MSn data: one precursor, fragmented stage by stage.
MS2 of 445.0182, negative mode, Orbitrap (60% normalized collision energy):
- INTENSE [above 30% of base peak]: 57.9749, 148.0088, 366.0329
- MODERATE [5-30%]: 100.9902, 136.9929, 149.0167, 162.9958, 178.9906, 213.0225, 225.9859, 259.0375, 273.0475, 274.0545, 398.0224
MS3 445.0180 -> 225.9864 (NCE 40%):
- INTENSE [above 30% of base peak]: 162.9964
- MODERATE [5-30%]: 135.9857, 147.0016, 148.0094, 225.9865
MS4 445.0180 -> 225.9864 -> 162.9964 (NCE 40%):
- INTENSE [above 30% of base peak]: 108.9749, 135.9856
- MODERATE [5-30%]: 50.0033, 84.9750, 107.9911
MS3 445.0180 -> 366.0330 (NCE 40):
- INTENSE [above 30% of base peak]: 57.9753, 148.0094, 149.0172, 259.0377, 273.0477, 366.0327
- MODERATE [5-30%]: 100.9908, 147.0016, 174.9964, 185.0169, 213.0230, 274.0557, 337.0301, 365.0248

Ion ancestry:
C19H14ClN4O3S2- -(CH3O2S)-> C18H11ClN4OS-
1. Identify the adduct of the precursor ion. [M-H]-
2. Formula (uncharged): C19H15ClN4O3S2
3. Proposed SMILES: CS(=O)(=O)c1ccc2nc(NC(=O)c3cccc(Cn4cc(Cl)cn4)c3)sc2c1
